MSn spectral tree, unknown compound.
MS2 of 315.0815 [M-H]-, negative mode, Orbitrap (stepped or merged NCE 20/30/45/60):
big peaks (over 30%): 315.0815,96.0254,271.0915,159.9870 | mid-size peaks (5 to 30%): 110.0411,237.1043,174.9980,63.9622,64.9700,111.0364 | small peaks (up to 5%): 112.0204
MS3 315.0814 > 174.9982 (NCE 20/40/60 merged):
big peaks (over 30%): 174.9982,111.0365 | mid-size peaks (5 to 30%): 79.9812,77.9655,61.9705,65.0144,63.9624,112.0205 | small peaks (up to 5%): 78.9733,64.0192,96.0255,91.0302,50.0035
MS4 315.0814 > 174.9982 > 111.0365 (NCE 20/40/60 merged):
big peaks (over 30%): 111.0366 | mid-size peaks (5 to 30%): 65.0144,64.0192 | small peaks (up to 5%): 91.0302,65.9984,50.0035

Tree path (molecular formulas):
C13H16FN2O4S- -(C8H12O2)-> C5H4FN2O2S-
{"formula": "C13H17FN2O4S", "smiles": "CCC1(C(=O)O)CCN(S(=O)(=O)c2cncc(F)c2)CC1"}
